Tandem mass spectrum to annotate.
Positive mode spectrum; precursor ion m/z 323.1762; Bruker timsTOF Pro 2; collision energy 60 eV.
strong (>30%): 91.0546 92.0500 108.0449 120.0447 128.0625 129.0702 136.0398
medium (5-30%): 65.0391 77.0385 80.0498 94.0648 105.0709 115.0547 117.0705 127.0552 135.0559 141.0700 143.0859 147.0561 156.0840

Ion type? [M+H]+
Q: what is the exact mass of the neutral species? 322.1681
Determine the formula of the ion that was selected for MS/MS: C20H23N2O2+
Key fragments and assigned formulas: 136.0398 C7H6NO2+; 129.0702 C10H9+; 128.0625 C10H8+; 92.0500 C6H6N+; 91.0546 C7H7+
m/z 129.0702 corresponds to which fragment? C10H9+
Loss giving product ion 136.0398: C13H17N
Notable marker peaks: 91.0546 = benzyl/tropylium
What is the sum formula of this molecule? C20H22N2O2
Q: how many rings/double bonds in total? 11
Structural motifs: carboxylic acid, tertiary amine, benzene ring, pyridine, pyrrolidine
Which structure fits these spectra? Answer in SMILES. O=C(O)c1cccnc1CN1CC(c2ccccc2)C2(CCC2)C1
Annotated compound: 2-({8-phenyl-6-azaspiro[3.4]octan-6-yl}methyl)pyridine-3-carboxylic acid
